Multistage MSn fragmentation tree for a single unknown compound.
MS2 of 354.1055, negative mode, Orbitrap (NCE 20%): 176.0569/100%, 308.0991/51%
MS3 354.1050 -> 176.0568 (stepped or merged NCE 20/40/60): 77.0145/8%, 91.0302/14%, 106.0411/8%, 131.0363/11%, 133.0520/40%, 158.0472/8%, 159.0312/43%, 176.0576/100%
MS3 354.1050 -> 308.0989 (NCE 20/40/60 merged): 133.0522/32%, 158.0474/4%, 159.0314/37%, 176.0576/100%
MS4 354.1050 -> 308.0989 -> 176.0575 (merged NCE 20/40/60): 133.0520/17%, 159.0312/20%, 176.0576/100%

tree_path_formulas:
C13H16N5O7- -(CH2O2)-> C12H14N5O5- -(C5H8O4)-> C7H6N5O-
{"adduct": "[M+HCOO]-", "formula": "C12H15N5O5", "np_class": "Carbohydrates; Nucleosides", "smiles": "NC(=O)c1cn(C2OC(CO)C(O)C2O)c2ncnc(N)c12", "name": "sangivamycin", "main_family": "Streptomycetaceae"}
